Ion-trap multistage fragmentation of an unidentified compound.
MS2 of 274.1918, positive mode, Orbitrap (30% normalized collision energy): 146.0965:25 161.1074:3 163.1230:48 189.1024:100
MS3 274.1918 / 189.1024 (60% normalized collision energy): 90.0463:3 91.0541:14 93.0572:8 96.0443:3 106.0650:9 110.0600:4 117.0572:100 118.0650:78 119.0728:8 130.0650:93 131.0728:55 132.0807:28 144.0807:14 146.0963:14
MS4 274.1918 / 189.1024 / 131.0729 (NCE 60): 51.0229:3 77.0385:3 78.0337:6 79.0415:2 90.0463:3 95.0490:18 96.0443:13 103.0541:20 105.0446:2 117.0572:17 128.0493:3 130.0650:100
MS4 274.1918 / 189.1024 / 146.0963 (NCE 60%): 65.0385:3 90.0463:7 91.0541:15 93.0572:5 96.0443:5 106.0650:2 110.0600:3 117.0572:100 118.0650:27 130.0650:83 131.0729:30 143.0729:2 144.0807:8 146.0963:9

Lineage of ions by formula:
C16H24N3O+, minus C5H11N gives C11H13N2O+, minus C2H4NO gives C9H9N+
C16H24N3O+, minus C5H11N gives C11H13N2O+, minus CHNO gives C10H12N+
Q: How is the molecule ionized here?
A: [M+H]+
Q: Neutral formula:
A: C16H23N3O
Q: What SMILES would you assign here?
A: C1CCC(NC(=O)N2CCC(c3ccccn3)CC2)C1
Q: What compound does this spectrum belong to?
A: N-cyclopentyl-4-(pyridin-2-yl)piperidine-1-carboxamide
